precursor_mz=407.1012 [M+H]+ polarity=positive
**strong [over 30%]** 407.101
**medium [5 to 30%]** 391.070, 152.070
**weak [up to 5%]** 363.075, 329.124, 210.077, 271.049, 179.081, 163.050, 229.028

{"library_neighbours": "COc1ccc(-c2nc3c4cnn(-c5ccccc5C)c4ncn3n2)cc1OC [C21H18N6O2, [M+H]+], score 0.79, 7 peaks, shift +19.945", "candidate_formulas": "C14H16F2N4O8 (+0.7 ppm), C20H15ClN6O2 (-1.4 ppm), C20H17ClF6 (+4.0 ppm), C13H20F2O12 (+4.0 ppm); 108 CHNOPSFCl formulas within 5 ppm", "formula": "C20H15ClN6O2", "precursor_ion": "C20H16ClN6O2+", "rdbe": "16", "smiles": "COc1ccc(-c2nc3c4cnn(-c5ccccc5Cl)c4ncn3n2)cc1OC", "instrument": "Orbitrap ID-X", "collision_energy": "NCE 20/60 merged"}
